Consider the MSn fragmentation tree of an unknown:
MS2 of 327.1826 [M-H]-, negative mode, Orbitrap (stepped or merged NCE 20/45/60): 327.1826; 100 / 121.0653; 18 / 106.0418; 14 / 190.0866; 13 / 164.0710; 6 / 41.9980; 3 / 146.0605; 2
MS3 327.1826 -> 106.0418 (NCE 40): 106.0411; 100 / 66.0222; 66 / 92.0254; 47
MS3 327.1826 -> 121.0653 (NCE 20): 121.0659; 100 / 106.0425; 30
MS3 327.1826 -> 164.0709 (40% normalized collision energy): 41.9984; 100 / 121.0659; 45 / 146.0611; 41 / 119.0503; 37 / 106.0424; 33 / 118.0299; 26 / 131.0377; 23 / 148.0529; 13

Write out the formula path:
C18H23N4O2- -(C13H19NO2)-> C5H4N3-
C18H23N4O2- -(C10H14N4O)-> C8H9O-
C18H23N4O2- -(C9H13N3)-> C9H10NO2-
Chemical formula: C18H24N4O2. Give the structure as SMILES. c1(O)ccc(CC)cc1C(=O)NC1CCN(c2nccn2C)CC1.
